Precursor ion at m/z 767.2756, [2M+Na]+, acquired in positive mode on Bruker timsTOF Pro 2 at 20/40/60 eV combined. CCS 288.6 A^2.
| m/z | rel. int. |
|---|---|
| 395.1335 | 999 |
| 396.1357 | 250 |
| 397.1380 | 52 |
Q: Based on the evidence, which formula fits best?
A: C18H20N4O5
